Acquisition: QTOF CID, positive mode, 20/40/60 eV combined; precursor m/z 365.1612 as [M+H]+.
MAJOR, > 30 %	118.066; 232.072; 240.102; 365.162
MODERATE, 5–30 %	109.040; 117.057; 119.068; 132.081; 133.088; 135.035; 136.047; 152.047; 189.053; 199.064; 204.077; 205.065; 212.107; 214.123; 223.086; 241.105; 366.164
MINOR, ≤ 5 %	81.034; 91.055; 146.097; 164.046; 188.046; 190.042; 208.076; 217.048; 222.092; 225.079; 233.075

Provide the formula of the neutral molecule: C20H20N4O3. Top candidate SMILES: COc1cnc(NC(=O)c2occc2CN2c3ccccc3CC2C)cn1.
